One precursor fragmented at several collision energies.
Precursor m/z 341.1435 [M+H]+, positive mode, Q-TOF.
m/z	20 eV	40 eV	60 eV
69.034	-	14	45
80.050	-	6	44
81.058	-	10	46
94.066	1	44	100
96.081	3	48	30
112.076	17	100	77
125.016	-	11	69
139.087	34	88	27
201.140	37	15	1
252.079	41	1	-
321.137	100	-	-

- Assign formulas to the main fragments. 321.137 C17H22ClN2O2+; 252.079 C13H15ClNO2+; 139.087 C7H11N2O+; 125.016 C7H6Cl+; 112.076 C6H10NO+; 96.081 C6H10N+; 81.058 C5H7N+; 69.034 C4H5O+
- What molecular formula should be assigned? C17H22ClFN2O2
- Inferred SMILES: CC1(F)CNCCN(C(=O)C2CCOC2c2ccc(Cl)cc2)C1
